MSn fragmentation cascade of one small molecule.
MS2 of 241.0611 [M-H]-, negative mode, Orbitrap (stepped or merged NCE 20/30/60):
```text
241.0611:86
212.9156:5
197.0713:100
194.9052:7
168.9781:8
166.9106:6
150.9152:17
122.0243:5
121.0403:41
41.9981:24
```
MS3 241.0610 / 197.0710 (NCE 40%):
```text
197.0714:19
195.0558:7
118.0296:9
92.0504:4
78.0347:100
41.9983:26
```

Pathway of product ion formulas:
C13H9N2O3-, minus CO2 gives C12H9N2O-
Q: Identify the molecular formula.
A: C13H10N2O3
Q: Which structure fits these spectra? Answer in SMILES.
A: O=C(O)c1cccc(NC(=O)c2cccnc2)c1
